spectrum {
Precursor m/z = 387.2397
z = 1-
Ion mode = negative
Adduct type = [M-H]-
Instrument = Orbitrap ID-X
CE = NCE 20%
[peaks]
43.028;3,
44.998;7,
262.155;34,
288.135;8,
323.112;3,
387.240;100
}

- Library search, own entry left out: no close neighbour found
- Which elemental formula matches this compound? C21H32N4O3
- Suggested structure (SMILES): CC(C)(C)C(=O)Nc1ccc(C(=O)NCCNC(=O)NC2CCCCC2)cc1
